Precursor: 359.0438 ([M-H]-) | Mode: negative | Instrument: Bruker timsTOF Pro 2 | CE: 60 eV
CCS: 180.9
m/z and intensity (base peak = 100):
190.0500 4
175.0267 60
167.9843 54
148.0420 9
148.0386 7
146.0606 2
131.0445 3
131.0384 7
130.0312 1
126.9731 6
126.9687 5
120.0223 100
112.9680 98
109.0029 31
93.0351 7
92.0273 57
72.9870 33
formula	C13H11F3N4O3S
smiles	N(C(=O)CNC(=O)c1ccc(OC)cc1)c1nnc(C(F)(F)F)s1
